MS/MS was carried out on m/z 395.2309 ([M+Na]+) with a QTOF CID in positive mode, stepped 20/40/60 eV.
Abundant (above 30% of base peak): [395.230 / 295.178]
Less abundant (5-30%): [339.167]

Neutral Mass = 372.2413
Candidate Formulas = C22H32N2O3 (+1.0 ppm), C17H35F3N2OS (-1.5 ppm), C15H29FN8O2 (+5.2 ppm); 30 CHNOPSFCl formulas within 10 ppm
Formula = C22H32N2O3
Precursor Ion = C22H32N2NaO3+
Smiles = Cc1ccccc1C1CCCN1C(=O)C1CCN(C(=O)OC(C)(C)C)CC1
Name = tert-butyl 4-[2-(2-methylphenyl)pyrrolidine-1-carbonyl]piperidine-1-carboxylate
